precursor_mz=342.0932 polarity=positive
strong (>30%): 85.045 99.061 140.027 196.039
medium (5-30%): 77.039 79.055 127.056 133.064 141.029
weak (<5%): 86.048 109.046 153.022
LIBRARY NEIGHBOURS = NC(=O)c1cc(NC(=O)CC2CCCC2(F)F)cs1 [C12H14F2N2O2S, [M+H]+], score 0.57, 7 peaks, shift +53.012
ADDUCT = [M+H]+
CANDIDATE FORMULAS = C14H14ClF2N5O (+1.3 ppm), C13H14F2N5O2P (+1.8 ppm), C16H20ClNO3S (+2.0 ppm), C15H17F2N3S2 (+8.0 ppm); 86 CHNOPSFCl formulas within 10 ppm
FORMULA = C14H14ClF2N5O
DIAGNOSTIC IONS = 77.039 = phenyl
SMILES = O=C(CC1CCC(F)(F)C1)Nc1cc(Cl)ccc1-c1nnn[nH]1
INSTRUMENT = Bruker timsTOF Pro 2
COLLISION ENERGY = 40 eV
CCS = 176.3
